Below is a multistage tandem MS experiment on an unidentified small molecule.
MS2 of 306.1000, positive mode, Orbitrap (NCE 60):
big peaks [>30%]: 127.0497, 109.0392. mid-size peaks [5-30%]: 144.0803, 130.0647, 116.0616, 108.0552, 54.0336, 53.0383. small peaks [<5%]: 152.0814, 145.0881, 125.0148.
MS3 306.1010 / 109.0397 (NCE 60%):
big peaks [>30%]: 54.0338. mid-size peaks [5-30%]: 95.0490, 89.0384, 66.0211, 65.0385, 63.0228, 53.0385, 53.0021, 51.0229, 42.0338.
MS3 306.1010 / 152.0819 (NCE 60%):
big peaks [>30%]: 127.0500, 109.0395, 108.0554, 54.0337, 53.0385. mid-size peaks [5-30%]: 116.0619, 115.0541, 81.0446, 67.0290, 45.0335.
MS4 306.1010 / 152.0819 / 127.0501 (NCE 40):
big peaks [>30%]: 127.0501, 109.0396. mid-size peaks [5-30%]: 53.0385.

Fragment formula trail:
C15H17ClN3O2+, minus C10H12ClNO gives C5H5N2O+
C15H17ClN3O2+, minus C8H7ClO gives C7H10N3O+
Name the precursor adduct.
[M+H]+
Best-fit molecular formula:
C15H16ClN3O2
Please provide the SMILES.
c1cc(C2CN(C(=O)c3cc(C)[nH]n3)CCO2)ccc1Cl
